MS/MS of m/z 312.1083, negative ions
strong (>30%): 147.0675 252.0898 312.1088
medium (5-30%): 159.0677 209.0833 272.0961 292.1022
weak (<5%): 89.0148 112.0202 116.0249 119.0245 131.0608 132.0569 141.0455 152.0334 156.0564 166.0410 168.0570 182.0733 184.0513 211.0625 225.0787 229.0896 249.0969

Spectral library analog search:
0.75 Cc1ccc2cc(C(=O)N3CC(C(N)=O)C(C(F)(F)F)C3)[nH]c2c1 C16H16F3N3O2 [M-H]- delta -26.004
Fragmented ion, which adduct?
[M-H]-
Formula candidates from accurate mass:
C13H14F3N5O (+1.7 ppm), C13H22F3NS2 (+3.2 ppm), C16H13F2N5 (+5.3 ppm), C12H18F3NO5 (+6.0 ppm); 37 CHNOPSFCl formulas within 10 ppm
Formula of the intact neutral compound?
C13H14F3N5O
Annotated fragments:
272.0961 C13H11FN5O-; 252.0898 C13H10N5O-; 147.0675 C7H7N4-
Structure, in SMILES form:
C1(C(N)=O)CN(c2nnc(C)c(C)c2C#N)CC1C(F)(F)F
Which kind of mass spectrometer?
Bruker timsTOF Pro 2
Energy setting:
stepped 20/40/60 eV
Collision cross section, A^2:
163.5
